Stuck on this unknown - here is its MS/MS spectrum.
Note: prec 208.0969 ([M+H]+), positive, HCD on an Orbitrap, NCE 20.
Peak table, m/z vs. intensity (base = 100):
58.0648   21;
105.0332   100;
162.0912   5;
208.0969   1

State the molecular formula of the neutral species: C11H13NO3
Which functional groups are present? carboxylic acid; amide; benzene ring
What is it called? N-benzoyl-2-methylalanine
SMILES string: CC(C)(NC(=O)c1ccccc1)C(=O)O
